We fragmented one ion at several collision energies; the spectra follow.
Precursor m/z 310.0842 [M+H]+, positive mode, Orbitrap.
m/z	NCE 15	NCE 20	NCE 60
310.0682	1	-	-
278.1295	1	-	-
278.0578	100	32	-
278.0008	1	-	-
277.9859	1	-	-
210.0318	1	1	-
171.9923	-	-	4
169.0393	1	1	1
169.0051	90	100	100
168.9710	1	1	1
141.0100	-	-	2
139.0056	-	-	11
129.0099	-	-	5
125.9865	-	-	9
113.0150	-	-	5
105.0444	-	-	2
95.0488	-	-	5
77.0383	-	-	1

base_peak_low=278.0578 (C14H13ClNO3+); base_peak_high=169.0051 (C8H6ClO2+)
What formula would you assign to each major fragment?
278.0578 C14H13ClNO3+; 169.0051 C8H6ClO2+
Neutral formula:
C15H16ClNO4
Give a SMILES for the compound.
c1(OC)ccc(Cl)cc1C(=O)NCC(OC)c1ccco1
